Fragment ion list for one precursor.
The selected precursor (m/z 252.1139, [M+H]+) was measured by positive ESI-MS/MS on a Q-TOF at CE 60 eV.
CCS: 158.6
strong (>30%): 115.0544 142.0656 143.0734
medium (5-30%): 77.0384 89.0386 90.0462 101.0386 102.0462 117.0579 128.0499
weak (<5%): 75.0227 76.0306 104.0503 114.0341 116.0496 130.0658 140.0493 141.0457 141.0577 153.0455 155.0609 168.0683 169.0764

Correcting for [M+H]+, the parent compound comes out at 252.1139 - 1.0073 = 251.1066 Da.
Formula: C15H13N3O, +3.0 ppm, RDBE 11 (one of 12 candidates at 10 ppm).
Proposed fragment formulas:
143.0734 C10H9N+, loss of C5H5N2O
142.0656 C10H8N+, loss of C5H6N2O
128.0499 C9H6N+, loss of C6H8N2O
77.0384 C6H5+, loss of C9H9N3O; phenyl
Interpreted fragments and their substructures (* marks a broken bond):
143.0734 *c1cc(C)nc2ccccc12
142.0656 *c1cc(C)nc2ccccc12
128.0499 *c1cc(*)c2ccccc2n1
Our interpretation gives 4-(3-cyclopropyl-1,2,4-oxadiazol-5-yl)-2-methylquinoline (C15H13N3O): Cc1cc(-c2nc(C3CC3)no2)c2ccccc2n1
